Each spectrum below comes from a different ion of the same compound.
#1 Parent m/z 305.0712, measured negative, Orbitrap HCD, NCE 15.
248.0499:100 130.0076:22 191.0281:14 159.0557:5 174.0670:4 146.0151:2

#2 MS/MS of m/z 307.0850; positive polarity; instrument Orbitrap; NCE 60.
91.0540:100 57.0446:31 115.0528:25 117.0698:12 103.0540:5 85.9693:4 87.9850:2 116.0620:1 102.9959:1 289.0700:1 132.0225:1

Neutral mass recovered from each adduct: 306.0785 from 305.0712 as [M-H]-; 306.0777 from 307.0850 as [M+H]+.
{"formula": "C13H14N4O3S", "fragments": "from the [M+H]+ precursor, 91.0540 C7H7+; 85.9693 C2NOS+; 57.0446 C2H5N2+", "smiles": "CNC(=O)NC(=O)CSc1nnc(Cc2ccccc2)o1"}
